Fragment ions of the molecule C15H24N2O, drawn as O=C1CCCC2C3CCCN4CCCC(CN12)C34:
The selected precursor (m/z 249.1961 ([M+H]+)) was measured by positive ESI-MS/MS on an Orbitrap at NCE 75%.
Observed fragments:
mz=55.018 height=0.44 ion=C3H3O+, mz=55.054 height=0.43 ion=C4H7+, mz=67.054 height=0.48 ion=C5H7+, mz=70.065 height=1.00 ion=C4H8N+, mz=79.054 height=0.45 ion=C6H7+, mz=84.080 height=0.92 ion=C5H10N+, mz=96.080 height=0.53 ion=C6H10N+, mz=120.081 height=0.46 ion=C8H10N+, mz=136.112 height=0.41 ion=C9H14N+, mz=150.128 height=0.48 ion=C10H16N+, mz=152.143 height=0.47 ion=C10H18N+, mz=249.196 height=0.75 ion=C15H25N2O+
